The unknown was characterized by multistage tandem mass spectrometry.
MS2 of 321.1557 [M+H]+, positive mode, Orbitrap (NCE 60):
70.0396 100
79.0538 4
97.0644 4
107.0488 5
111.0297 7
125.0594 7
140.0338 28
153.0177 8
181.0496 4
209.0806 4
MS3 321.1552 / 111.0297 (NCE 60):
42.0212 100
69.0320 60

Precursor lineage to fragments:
C15H21N4O4+, minus C12H18O3 gives C3H3N4O+
formula	C15H20N4O4
smiles	CCOc1cc(C(=O)Nn2cnnc2)cc(OCC)c1OCC
name	3,4,5-triethoxy-N-(4H-1,2,4-triazol-4-yl)benzamide
